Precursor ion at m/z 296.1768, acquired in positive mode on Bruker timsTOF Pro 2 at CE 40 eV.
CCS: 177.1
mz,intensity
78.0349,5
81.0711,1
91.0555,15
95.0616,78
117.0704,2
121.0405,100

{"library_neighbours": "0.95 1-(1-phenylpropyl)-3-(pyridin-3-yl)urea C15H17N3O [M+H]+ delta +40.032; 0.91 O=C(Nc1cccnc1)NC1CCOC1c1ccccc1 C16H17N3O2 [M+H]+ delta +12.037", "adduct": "[M+H]+", "neutral_mass": "295.1685", "candidate_formulas": "C15H22FN3O2 (-0.3 ppm), C16H26NO2P (-2.0 ppm), C18H21N3O (+3.6 ppm); 14 CHNOPSFCl formulas within 10 ppm", "formula": "C18H21N3O", "diagnostic_ions": "91.0555 = benzyl/tropylium", "smiles": "c1ccc(NC(=O)NC(c2ccccc2)C2CCCC2)cn1"}
